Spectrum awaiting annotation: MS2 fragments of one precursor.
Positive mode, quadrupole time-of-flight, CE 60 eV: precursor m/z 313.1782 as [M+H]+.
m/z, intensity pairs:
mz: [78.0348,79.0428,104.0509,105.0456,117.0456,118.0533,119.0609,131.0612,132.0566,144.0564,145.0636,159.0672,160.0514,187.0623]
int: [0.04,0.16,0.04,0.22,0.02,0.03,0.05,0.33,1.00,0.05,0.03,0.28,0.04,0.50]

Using [M+H]+, the arithmetic 313.1782 - 1.0073 gives 312.1709 Da for M.
My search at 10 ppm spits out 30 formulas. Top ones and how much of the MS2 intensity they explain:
C13H21FN6O2 -0.3 ppm, 69%
C14H25N4O2P -1.9 ppm, 69%
C16H20N6O +3.4 ppm, 100%
Assigned: C16H20N6O; ppm error +3.4; rings + double bonds 10.
Candidate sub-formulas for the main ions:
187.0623 C9H7N4O+, loss of C7H14N2
159.0672 C8H7N4+, loss of C8H14N2O
144.0564 C8H6N3+, loss of C8H15N3O
131.0612 C8H7N2+, loss of C8H14N4O
119.0609 C7H7N2+, loss of C9H14N4O
105.0456 C6H5N2+, loss of C10H16N4O
79.0428 C5H5N+, loss of C11H16N5O
These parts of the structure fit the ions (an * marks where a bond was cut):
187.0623 *C(=O)Nc1cnn(-c2ccncc2)c1
159.0672 *Nc1cnn(-c2ccncc2)c1
144.0564 *c1cnn(-c2ccncc2)c1
79.0428 *c1ccncc1
Structure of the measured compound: 8-amino-N-[1-(pyridin-4-yl)-1H-pyrazol-4-yl]-6-azaspiro[3.4]octane-6-carboxamide, C16H20N6O, NC1CN(C(=O)Nc2cnn(-c3ccncc3)c2)CC12CCC2.
